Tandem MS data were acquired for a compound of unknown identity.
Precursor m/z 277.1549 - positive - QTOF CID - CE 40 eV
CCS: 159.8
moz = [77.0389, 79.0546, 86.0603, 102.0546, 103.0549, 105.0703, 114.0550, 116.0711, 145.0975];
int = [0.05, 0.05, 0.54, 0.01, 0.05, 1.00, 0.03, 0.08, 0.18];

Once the [M+H]+ adduct is accounted for, M = 277.1549 - 1.0073 = 276.1476 Da.
Got 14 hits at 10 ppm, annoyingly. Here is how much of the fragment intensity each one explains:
C15H20N2O3 +0.8 ppm, 100%
C8H20N8OS -1.6 ppm, 83%
C9H21N6O2P +4.6 ppm, 98%
C8H17FN8O2 +6.4 ppm, 98%
The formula C15H20N2O3 best accounts for the observed fragments, at +0.8 ppm and RDBE 7.
Product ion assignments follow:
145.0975 C6H13N2O2+, loss of C9H8O
116.0711 C5H10NO2+, loss of C10H11NO
114.0550 C5H8NO2+, loss of C10H13NO
105.0703 C8H9+, loss of C7H12N2O3
103.0549 C8H7+, loss of C7H14N2O3
86.0603 C4H8NO+, loss of C11H13NO2
79.0546 C6H7+, loss of C9H14N2O3
77.0389 C6H5+, loss of C9H16N2O3; phenyl
Which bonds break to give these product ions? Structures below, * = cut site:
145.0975 *N1CCOC(C(=O)NC)C1
105.0703 *Cc1cccc(C)c1
103.0549 *Cc1cccc(C)c1
79.0546 *c1cccc(*)c1
Note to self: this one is CNC(=O)C1CN(C(=O)Cc2cccc(C)c2)CCO1, C15H20N2O3.
